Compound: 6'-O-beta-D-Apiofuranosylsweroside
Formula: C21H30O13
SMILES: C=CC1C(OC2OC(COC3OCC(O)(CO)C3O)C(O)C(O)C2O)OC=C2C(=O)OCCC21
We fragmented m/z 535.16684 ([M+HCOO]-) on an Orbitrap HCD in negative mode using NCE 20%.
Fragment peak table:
89.02419[0.26]
125.02414[1.00]
149.04529[0.60]
151.07617[0.37]
195.06547[0.43]
293.08612[0.28]
489.15950[0.85]
